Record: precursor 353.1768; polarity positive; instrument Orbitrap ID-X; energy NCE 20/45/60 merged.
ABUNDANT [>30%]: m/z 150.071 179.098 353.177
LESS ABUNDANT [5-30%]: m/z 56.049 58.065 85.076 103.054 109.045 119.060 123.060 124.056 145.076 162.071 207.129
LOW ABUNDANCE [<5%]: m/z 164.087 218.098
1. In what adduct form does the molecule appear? [M+H]+
2. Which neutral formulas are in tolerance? C12H22F6N4O (-0.7 ppm), C20H21FN4O (-1.2 ppm), C11H24N6O7 (-3.2 ppm), C17H27F3O2S (+3.2 ppm); 25 CHNOPSFCl formulas within 5 ppm
3. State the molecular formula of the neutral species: C20H21FN4O
4. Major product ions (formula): 207.129 C12H16FN2+, 179.098 C10H12FN2+, 150.071 C9H9FN+, 123.060 C8H8F+, 119.060 C7H7N2+, 85.076 C4H9N2+, 58.065 C3H8N+, 56.049 C3H6N+
5. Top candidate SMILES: CC(C(=O)N1CCNC(c2cccc(F)c2)C1)n1cnc2ccccc21
